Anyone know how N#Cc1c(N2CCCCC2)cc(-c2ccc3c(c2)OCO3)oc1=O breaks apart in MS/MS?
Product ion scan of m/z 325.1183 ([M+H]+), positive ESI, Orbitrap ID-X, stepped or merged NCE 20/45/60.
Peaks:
82.0647 : 3.2 (C5H8N+)
103.0537 : 5.1
131.0487 : 12.3
135.0435 : 3.7
139.0385 : 3.3
149.0228 : 46.6
175.0863 : 5.2 (C10H11N2O+)
203.0810 : 2.7 (C11H11N2O2+)
282.0761 : 2.7 (C16H12NO4+)
297.0869 : 4.0 (C16H13N2O4+)
297.1234 : 3.3 (C17H17N2O3+)
325.1181 : 100.0 (C18H17N2O4+)
